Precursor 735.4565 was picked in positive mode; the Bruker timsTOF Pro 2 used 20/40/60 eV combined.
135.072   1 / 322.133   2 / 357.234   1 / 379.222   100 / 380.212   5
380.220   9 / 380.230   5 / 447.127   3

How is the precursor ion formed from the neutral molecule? [2M+Na]+. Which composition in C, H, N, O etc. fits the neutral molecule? C19H28N6O. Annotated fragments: 379.222 C19H28N6NaO+. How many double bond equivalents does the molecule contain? 9.
